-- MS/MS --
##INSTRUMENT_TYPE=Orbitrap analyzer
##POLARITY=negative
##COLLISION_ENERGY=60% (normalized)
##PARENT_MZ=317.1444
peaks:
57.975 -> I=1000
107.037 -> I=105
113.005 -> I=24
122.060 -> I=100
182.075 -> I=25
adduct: [M-H]-
formula: C16H22N4OS
fragments: 122.060 C7H8NO-
smiles: c1(=S)[nH]nc(CNc2cccc(OC)c2)n1C1CCCCC1
